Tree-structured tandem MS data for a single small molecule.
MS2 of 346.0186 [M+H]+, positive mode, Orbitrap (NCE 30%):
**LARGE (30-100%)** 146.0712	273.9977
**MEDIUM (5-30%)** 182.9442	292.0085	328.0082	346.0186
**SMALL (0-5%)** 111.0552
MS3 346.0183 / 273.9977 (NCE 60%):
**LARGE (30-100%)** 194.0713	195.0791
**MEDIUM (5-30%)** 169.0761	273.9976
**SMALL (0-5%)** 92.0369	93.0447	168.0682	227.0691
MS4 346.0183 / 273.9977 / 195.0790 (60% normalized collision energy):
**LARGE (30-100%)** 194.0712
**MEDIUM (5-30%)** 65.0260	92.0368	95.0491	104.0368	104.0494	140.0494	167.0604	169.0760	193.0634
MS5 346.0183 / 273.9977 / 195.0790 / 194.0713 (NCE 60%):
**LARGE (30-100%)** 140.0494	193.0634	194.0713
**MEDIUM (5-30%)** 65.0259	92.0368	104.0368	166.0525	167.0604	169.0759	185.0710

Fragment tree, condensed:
C15H13BrN3O2+, minus C3H4O2 gives C12H9BrN3+, minus Br gives C12H9N3+, minus H gives C12H8N3+
Question: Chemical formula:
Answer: C15H12BrN3O2
Question: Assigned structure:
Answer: O=C1CCN(C(=O)c2ccc(Br)cc2)c2cnccc2N1
